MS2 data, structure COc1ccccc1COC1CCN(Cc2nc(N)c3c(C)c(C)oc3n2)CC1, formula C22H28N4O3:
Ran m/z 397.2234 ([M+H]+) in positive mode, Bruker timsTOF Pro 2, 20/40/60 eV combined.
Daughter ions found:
{"peak_list": [[91.0545, 61, "C7H7+"], [121.0651, 54, "C8H9O+"], [149.0712, 9, "C8H9N2O+"], [176.0823, 55, "C9H10N3O+"], [257.1400, 10, "C14H17N4O+"], [259.1557, 14, "C14H19N4O+"], [275.1508, 12, "C14H19N4O2+"], [397.2246, 100, "C22H29N4O3+"]]}
Collision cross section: 206.4
